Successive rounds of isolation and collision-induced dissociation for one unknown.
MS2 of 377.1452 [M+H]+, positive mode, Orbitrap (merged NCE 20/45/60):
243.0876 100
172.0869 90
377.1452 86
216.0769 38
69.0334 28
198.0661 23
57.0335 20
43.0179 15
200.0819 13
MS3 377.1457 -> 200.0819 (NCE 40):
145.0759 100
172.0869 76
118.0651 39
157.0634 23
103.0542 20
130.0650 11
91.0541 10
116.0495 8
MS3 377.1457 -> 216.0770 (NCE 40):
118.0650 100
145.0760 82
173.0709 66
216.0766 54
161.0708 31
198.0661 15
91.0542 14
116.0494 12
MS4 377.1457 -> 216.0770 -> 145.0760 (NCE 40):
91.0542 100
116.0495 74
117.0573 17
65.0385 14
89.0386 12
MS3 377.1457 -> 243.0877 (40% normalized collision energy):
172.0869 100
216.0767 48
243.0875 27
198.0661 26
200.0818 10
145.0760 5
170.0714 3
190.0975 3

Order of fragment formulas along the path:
C17H21N4O6+ -(C5H10O4)-> C12H11N4O2+
Write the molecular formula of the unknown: C17H20N4O6
Chemical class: Pteridines and derivatives / Alloxazines and isoalloxazines
Classification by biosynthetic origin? Alkaloids; Pseudoalkaloids; pteridine alkaloids
Which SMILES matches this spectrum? Cc1cc2nc3c(=O)[nH]c(=O)nc-3n(CC(O)C(O)C(O)CO)c2cc1C
Which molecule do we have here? riboflavin
Isolated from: Eremothecium gossypii, Homo sapiens, Formica polyctena, Escherichia coli, among others
